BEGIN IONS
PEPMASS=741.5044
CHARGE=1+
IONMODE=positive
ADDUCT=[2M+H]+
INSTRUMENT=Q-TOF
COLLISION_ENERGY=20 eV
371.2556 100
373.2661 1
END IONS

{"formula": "C20H30N6O"}
